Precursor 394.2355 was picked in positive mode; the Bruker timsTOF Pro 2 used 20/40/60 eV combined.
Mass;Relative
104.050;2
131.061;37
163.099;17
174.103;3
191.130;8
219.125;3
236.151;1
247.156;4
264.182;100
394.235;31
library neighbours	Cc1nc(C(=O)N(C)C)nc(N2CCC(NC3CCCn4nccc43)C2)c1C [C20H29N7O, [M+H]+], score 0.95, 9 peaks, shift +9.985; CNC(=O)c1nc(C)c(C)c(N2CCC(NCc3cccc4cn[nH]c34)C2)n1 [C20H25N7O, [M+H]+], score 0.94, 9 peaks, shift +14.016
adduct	[M+H]+
formula	C21H27N7O
rdbe	12
smiles	c1cc2[nH]cnc2cc1CNC1CCN(c2nc(C(=O)N(C)C)nc(C)c2C)C1
